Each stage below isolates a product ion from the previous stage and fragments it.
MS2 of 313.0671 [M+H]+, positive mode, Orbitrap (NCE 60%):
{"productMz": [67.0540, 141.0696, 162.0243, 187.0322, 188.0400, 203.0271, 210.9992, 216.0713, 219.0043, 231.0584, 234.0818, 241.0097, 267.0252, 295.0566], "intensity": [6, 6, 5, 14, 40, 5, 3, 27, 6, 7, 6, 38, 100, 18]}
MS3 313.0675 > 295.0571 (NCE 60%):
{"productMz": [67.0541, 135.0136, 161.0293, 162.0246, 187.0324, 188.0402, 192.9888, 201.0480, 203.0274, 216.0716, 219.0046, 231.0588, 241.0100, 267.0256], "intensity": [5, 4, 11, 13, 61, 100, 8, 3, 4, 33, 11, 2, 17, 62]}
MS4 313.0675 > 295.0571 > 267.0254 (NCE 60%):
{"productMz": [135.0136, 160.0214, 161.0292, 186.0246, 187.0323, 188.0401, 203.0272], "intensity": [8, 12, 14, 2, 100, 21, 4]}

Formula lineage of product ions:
C13H17N2O3S2+ -(H2O)-> C13H15N2O2S2+ -(C2H4)-> C11H11N2O2S2+
formula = C13H16N2O3S2
smiles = CS(=O)(=O)c1cccc2sc(N3CCCC(O)C3)nc12
